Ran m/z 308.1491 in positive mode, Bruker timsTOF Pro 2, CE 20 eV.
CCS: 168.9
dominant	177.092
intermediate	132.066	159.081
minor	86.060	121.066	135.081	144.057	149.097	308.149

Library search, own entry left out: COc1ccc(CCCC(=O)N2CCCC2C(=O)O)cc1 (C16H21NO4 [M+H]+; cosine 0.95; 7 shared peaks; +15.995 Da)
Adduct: [M+H]+
Empirical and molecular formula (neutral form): C16H21NO5
Major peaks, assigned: 177.092 C11H13O2+, 159.081 C11H11O+, 132.066 C5H10NO3+
Any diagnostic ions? 121.066 = methoxybenzyl
Functional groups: carboxylic acid, amide, methoxy, benzene ring, morpholine
Proposed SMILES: COc1ccc(CCCC(=O)N2CCOCC2C(=O)O)cc1
